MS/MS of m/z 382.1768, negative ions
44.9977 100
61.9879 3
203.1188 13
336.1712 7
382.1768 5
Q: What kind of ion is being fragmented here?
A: [M+HCOO]-
Q: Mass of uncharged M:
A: 337.1790
Q: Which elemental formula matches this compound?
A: C20H23N3O2
Q: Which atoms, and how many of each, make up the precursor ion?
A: C21H24N3O4-
Q: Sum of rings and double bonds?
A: 11
Q: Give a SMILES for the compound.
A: Cc1ccc(N2CC(CNC(=O)NCc3ccccc3)CC2=O)cc1
Q: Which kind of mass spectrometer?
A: Orbitrap ID-X, MSn scans merged into one pseudo-MS2
Q: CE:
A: NCE 15/20/40/60 merged
